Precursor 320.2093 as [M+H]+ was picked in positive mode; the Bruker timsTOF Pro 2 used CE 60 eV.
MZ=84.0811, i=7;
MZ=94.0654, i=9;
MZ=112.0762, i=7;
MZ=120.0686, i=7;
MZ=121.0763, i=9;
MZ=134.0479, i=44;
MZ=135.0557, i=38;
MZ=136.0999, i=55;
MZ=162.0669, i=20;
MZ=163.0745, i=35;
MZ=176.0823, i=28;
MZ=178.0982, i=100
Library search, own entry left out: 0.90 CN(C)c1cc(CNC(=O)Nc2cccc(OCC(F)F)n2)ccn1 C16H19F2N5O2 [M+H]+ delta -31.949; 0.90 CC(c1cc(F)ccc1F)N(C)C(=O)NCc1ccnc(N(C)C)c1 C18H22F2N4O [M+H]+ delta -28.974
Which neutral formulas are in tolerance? C16H25N5O2 (+3.8 ppm), C16H33NOS2 (+5.2 ppm), C11H25F4N5O (+7.8 ppm), C15H29NO6 (+7.9 ppm), C13H26F5N3 (-8.4 ppm); 12 CHNOPSFCl formulas within 10 ppm
Empirical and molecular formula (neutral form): C16H25N5O2
Structure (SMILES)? CNC(=O)C1CCN(C(=O)NCc2ccnc(N(C)C)c2)CC1
